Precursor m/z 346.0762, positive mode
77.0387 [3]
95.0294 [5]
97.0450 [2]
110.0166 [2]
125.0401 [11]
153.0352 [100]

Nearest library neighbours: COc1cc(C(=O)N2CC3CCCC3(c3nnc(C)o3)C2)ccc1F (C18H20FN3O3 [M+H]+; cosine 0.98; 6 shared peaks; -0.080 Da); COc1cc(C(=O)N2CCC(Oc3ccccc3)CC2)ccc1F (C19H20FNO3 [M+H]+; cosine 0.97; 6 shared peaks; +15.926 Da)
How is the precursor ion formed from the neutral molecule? [M+H]+
Monoisotopic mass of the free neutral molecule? 345.0680
Formula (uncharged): C17H13ClFN3O2
MS2 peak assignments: 153.0352 C8H6FO2+; 125.0401 C7H6FO+; 95.0294 C6H4F+; 77.0387 C6H5+
Structure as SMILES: c1ccc(-n2cc(NC(=O)c3ccc(OC)c(F)c3)cn2)c(Cl)c1
MS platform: Bruker timsTOF Pro 2
CE: 40 eV
Collision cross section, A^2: 184.1
